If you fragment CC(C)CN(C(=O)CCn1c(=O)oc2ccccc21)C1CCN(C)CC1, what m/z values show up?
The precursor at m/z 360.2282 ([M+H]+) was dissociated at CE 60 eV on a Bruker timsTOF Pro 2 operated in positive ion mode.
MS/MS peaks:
70.0665 ... 12%
77.0398 ... 16%
82.0660 ... 3%
83.0742 ... 5%
96.0819 ... 8%
98.0974 ... 100%
104.0500 ... 3%
136.0402 ... 6%
148.0407 ... 27%
